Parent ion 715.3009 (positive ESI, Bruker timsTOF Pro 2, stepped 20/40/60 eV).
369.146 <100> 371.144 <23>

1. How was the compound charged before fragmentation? [2M+Na]+
2. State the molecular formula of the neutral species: C18H23ClN4O
